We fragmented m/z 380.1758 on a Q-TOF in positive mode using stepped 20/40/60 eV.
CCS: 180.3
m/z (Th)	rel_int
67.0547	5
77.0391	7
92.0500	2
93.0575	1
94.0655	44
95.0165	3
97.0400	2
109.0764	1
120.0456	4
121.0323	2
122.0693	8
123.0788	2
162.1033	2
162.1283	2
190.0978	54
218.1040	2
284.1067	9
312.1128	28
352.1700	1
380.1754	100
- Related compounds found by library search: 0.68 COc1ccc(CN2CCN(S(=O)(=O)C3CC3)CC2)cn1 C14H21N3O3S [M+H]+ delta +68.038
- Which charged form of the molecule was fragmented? [M+H]+
- What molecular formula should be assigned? C17H25N5O3S
- Annotate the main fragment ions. 312.1128 C12H18N5O3S+; 120.0456 C7H6NO+; 67.0547 C5H7+
- Which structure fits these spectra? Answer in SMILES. CCS(=O)(=O)CCc1noc(C2CCc3nnn(C4CCCC4)c3C2)n1
